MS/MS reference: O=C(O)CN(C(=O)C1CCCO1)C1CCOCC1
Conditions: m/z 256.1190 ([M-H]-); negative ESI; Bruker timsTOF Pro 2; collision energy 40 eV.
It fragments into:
tall [above 30% of base peak] at m/z 98.0615 [C5H8NO-]	99.0329 [C4H5NO2-]	128.0720 [C6H10NO2-].
medium [5-30%] at m/z 82.0668 [C5H8N-]	97.0302 [C5H5O2-]	110.0610 [C6H8NO-]	134.0974 [C9H12N-]	158.0821 [C7H12NO3-]	182.1191 [C10H16NO2-]	184.0988 [C9H14NO3-].
short [below 5%] at m/z 80.0508 [C5H6N-]	86.0253 [C3H4NO2-]	98.0981 [C6H12N-]	126.0923 [C7H12NO-]	146.0967 [C10H12N-]	156.1048 [C8H14NO2-]	164.1087 [C10H14NO-]	166.0871 [C9H12NO2-].
